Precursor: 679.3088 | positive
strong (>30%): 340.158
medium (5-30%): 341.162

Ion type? [2M+H]+
Molecular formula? C17H25NO4S
IHD? 6
Instrument: Bruker timsTOF Pro 2
Energy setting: 20 eV
Collision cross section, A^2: 253.0
